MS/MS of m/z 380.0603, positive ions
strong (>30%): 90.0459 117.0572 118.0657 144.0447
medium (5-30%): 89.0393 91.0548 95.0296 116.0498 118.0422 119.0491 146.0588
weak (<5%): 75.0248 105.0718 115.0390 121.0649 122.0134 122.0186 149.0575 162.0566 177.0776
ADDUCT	[M+H]+
FORMULA	C17H14FNO6S
FRAGMENTS	144.0447 C9H6NO+, 117.0572 C8H7N+, 116.0498 C8H6N+, 91.0548 C7H7+, 90.0459 C7H6+
DIAGNOSTIC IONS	91.0548 = benzyl/tropylium
RDBE	11
SMILES	COC(=O)c1ccc2c(c1)CCN2S(=O)(=O)c1cc(C(=O)O)ccc1F
INSTRUMENT	Bruker timsTOF Pro 2
COLLISION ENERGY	60 eV
CCS	185.3
